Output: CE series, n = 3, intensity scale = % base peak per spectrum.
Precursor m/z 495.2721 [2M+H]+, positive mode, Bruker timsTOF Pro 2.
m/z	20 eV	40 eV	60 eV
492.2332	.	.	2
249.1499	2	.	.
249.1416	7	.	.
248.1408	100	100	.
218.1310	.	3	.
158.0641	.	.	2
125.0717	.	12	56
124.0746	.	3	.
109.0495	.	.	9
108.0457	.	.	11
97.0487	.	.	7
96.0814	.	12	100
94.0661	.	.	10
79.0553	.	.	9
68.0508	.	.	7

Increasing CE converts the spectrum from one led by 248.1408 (C13H18N3O2+) to one led by 96.0814 (C6H10N+).
Q: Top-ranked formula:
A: C13H17N3O2
Q: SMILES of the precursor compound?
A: O=C(NCc1cncc(O)c1)C12CCC1CNC2
